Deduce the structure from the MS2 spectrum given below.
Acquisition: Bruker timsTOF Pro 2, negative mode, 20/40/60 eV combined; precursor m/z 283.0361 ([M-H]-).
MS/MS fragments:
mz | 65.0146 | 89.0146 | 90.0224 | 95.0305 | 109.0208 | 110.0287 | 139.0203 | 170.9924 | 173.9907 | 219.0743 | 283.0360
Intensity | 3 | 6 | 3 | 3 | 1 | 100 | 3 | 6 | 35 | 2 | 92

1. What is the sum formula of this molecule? C12H10F2N2O2S
2. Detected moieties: aniline nitrogen; sulfonamide; benzene ring; pyridine; aryl fluoride
3. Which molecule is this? 1-(3-fluorophenyl)-N-(3-fluoropyridin-4-yl)methanesulfonamide
4. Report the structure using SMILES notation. O=S(=O)(Cc1cccc(F)c1)Nc1ccncc1F
